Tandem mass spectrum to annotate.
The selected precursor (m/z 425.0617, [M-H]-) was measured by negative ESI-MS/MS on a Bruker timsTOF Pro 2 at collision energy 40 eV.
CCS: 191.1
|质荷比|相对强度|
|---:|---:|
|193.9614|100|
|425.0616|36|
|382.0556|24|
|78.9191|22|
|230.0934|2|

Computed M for [M-H]-: 425.0617 + 1.0073 = 426.0690
The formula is C20H19BrN4O2 (-0.4 ppm, RDBE 13).
Candidate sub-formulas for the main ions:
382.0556 C19H17BrN3O-, loss of isocyanic acid (CHNO)
193.9614 C8H5BrN-, loss of C12H13N3O2
78.9191 Br-, loss of C20H18N4O2; bromide
Fragmentation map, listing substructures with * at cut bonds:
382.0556 *CCN(*)c1cccc(C(C)NC(=O)c2cc3cc(Br)ccc3[nH]2)c1
193.9614 *c1cc2cc(Br)ccc2[nH]1
Structure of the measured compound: 5-bromo-N-{1-[3-(2-oxoimidazolidin-1-yl)phenyl]ethyl}-1H-indole-2-carboxamide, C20H19BrN4O2, C(C)(NC(=O)c1cc2cc(Br)ccc2[nH]1)c1cccc(N2CCNC2=O)c1.
